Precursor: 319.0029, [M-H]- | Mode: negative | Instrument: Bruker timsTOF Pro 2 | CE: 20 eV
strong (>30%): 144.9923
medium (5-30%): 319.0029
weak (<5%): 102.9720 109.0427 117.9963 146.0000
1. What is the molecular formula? C11H10F2N2O3S2
2. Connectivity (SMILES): CS(=O)(=O)Cc1noc(CSc2ccc(F)c(F)c2)n1
